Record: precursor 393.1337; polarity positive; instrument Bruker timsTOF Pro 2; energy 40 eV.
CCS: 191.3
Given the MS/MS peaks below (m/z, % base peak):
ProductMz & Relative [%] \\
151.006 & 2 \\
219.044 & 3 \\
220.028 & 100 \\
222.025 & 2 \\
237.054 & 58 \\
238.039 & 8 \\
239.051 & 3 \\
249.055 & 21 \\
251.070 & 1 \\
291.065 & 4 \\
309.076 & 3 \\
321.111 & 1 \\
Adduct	[M+H]+
Neutral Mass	392.1251
Precursor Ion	C18H22ClN4O4+
Fragments	309.076 C13H14ClN4O3+, 220.028 C10H7ClN3O+
Formula	C18H21ClN4O4
Rdbe	10
Smiles	Cc1nc(C(=O)N(CCC(=O)O)C2CCOCC2)nn1-c1ccccc1Cl
